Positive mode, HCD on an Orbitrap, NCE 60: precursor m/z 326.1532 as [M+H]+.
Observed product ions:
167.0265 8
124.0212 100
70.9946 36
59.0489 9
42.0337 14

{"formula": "C15H23N3O3S", "fragments": "124.0212 C6H6NS+, 59.0489 C3H7O+, 42.0337 C2H4N+", "smiles": "c1sc(C(C)OC)nc1CNC(=O)N1CCC2(CCO2)CC1"}
